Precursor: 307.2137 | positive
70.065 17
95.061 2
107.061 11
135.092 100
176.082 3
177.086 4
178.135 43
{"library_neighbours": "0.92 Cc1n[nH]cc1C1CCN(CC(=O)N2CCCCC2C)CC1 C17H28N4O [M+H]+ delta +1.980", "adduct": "[M+H]+", "neutral_mass": "306.2056", "candidate_formulas": "C9H26N10S (+0.5 ppm), C14H31N2O3P (-2.6 ppm), C16H26N4O2 (+2.8 ppm), C16H34OS2 (+4.3 ppm); 11 CHNOPSFCl formulas within 10 ppm", "formula": "C16H26N4O2", "precursor_ion": "C16H27N4O2+", "smiles": "CC1CN(C(=O)CN2CCC(c3cnn(C)c3)CC2)CCO1", "instrument": "Bruker timsTOF Pro 2", "collision_energy": "40 eV", "ccs": "182.1"}
